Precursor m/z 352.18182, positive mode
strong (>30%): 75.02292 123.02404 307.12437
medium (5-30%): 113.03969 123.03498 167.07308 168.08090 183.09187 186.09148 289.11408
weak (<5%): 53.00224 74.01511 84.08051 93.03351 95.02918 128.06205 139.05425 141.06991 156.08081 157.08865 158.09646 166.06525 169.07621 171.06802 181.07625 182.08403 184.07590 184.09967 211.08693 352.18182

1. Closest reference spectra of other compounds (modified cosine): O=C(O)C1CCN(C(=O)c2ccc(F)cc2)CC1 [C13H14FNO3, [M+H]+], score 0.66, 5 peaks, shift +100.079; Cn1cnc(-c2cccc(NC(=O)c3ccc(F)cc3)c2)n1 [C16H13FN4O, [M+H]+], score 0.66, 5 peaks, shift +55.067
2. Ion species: [M+H]+
3. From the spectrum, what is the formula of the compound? C21H22FN3O
4. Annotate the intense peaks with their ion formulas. 307.12437 C19H16FN2O+, 123.02404 C7H4FO+, 75.02292 C6H3+
5. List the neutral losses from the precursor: C2H7N (dimethylamine or ethylamine) to 307.12437
6. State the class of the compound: Indoles and derivatives / Carbazoles
7. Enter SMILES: C(=O)(Nc1ccc2[nH]c3c(c2c1)CC(N(C)C)CC3)c1ccc(F)cc1
8. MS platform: Orbitrap ID-X, MSn scans merged into one pseudo-MS2
9. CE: NCE 20/30/40/60 merged
